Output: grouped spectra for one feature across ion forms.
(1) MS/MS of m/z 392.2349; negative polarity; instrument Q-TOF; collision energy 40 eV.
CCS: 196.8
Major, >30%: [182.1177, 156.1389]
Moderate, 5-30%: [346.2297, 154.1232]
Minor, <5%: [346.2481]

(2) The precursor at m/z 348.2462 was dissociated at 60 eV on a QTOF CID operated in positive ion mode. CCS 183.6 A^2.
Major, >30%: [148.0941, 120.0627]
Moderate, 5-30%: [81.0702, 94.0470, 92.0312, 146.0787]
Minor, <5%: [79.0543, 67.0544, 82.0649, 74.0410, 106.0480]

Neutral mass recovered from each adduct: 347.2367 from 392.2349 as [M+HCOO]-, 347.2389 from 348.2462 as [M+H]+.
formula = C17H31F2N3O2
fragments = from the [M+H]+ precursor, 148.0941 C7H12F2N+, 120.0627 C5H8F2N+, 94.0470 C3H6F2N+, 92.0312 C3H4F2N+, 81.0702 C6H9+
smiles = CC(CO)(NC(=O)NC1CCN(CC(F)F)CC1)C1CCCCC1
